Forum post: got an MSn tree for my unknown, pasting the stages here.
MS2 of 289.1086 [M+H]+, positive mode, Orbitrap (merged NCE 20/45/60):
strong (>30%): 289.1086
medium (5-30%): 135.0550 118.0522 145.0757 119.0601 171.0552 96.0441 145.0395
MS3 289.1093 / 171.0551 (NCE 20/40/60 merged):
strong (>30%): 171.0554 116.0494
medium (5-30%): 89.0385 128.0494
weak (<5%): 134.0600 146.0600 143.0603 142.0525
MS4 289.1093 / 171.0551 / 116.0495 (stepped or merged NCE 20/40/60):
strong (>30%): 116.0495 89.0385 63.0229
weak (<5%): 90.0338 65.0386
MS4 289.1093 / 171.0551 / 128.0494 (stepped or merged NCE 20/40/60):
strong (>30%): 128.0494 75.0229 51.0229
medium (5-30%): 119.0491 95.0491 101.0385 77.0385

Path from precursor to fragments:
C17H13N4O+, minus C7H6N2 gives C10H7N2O+, minus C2HNO gives C8H6N+
C17H13N4O+, minus C7H6N2 gives C10H7N2O+, minus CHNO gives C9H6N+
1. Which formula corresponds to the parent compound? C17H12N4O
2. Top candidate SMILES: c12ccccc1ncc(NC(=O)c1ccc3nccn3c1)c2
